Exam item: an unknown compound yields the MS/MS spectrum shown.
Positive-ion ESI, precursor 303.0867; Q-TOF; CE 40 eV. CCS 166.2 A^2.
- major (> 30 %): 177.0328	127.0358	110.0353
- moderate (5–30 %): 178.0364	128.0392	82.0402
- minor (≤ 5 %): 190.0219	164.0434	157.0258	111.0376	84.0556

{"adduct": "[M+H]+", "formula": "C12H10F4N4O", "smiles": "O=C(Nc1cc[nH]n1)NC(c1ccc(F)cc1)C(F)(F)F"}
